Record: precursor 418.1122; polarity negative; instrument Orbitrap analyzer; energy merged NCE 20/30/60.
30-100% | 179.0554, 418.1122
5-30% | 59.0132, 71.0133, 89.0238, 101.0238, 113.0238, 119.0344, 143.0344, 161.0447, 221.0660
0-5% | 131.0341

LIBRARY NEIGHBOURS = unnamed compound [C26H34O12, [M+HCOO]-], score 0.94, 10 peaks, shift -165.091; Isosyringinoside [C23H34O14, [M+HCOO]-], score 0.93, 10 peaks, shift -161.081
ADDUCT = [M+Cl]-
FORMULA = C14H25NO11
FRAGMENTS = 221.0660 C8H13O7-, 179.0554 C6H11O6-, 161.0447 C6H9O5-, 119.0344 C4H7O4-, 101.0238 C4H5O3-, 89.0238 C3H5O3-, 71.0133 C3H3O2-, 59.0132 C2H3O2-
RDBE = 3
CLASS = Organic oxygen compounds / Organooxygen compounds
GROUPS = amide; alcohol; glycoside
SMILES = CC(=O)NC1C(O)OC(CO)C(OC2OC(CO)C(O)C(O)C2O)C1O
NAME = N-acetyllactosamine
